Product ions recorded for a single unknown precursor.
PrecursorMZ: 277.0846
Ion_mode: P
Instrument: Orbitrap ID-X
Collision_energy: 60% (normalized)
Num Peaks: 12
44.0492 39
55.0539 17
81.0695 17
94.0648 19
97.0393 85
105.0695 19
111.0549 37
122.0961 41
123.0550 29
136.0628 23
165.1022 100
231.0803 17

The [M+H]+ assignment implies a neutral mass of 277.0846 - 1.0073 = 276.0773 Da.
Candidates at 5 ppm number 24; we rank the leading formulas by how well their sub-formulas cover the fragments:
C10H16N2O5S -2.4 ppm, 100%
C12H13N4O2P -1.0 ppm, 96%
C13H13ClN4O -1.7 ppm, 96%
C11H17FN2OS2 +2.5 ppm, 96%
Looks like C10H16N2O5S is the answer: fragments fit, -2.4 ppm, RDBE 4.
How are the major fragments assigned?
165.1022 C9H13N2O+, loss of CH4O4S
136.0628 C7H8N2O+, loss of C3H9O4S
123.0550 C6H7N2O+, loss of C4H10O4S
122.0961 C8H12N+, loss of C2H5NO5S
111.0549 C5H7N2O+, loss of C5H10O4S
105.0695 C8H9+, loss of C2H8N2O5S
97.0393 C4H5N2O+, loss of C6H12O4S
94.0648 C6H8N+, loss of C4H9NO5S
44.0492 C2H6N+, loss of C8H11NO5S
Here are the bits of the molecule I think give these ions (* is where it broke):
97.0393 *CC1NC(=O)NC1*
It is Biotin sulfone, C10H16N2O5S; SMILES string C(CCC(=O)O)CC1C2NC(=O)NC2CS1(=O)=O.
Name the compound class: Biotin and derivatives
